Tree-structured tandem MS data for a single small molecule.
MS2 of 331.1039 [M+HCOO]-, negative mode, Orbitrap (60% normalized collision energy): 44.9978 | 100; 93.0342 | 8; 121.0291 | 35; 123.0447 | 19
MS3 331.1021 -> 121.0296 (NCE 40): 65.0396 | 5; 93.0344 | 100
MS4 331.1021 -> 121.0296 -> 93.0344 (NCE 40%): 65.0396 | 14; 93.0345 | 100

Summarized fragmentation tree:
C14H19O9- -(C7H14O7)-> C7H5O2- -(CO)-> C6H5O-
Determine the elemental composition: C13H18O7. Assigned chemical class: Carbohydrates and carbohydrate conjugates. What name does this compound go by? salicin. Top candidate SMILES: OCc1ccccc1OC1OC(CO)C(O)C(O)C1O.
